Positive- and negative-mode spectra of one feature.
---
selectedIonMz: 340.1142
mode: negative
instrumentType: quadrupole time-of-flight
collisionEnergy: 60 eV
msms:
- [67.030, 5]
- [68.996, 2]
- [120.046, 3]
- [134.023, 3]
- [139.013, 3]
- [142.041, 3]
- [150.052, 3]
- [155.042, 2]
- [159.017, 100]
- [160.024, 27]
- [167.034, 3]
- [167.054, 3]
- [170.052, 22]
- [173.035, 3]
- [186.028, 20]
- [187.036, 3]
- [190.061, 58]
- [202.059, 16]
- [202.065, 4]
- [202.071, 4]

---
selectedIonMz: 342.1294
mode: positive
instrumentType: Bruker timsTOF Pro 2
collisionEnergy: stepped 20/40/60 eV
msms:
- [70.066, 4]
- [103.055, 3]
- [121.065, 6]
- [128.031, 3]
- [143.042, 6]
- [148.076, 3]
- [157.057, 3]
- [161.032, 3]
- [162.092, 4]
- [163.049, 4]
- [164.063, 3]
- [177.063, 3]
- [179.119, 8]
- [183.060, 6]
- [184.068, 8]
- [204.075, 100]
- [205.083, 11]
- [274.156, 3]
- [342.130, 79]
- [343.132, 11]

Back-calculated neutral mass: 341.1215 from 340.1142 as [M-H]-; 341.1221 from 342.1294 as [M+H]+.
FORMULA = C13H14F3N7O
FRAGMENTS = from the [M+H]+ precursor, 204.075 C8H9F3N3+; 184.068 C8H8F2N3+; 163.049 C6H6F3N2+; 161.032 C6H4F3N2+; 143.042 C6H5F2N2+
SMILES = Cc1cc(C(F)(F)F)nc(N(C)Cc2nnc3n2CCNC3=O)n1
